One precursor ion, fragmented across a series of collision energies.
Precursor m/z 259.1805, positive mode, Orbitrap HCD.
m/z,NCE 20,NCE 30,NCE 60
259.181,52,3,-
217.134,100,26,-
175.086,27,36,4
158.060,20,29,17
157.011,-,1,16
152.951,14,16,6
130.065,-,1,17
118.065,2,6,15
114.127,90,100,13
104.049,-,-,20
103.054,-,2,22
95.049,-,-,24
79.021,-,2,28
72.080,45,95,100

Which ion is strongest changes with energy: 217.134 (C13H17N2O+) at the low end, 72.080 (C4H10N+) at the high end.
How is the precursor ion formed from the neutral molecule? [M+H-H2O]+
Molecular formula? C16H24N2O2
In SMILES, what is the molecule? C1(c2ccc(OC)cc2)C(CNC(C)=O)CCCN1C
